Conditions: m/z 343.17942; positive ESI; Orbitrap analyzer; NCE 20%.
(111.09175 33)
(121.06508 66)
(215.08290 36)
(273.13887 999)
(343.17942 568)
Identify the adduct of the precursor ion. [M+H]+
So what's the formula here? C15H26N4O3S
Give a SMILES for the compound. C(C)(C)C(=O)N1CCCN(S(=O)(=O)c2cn(CC)c(C)n2)CC1
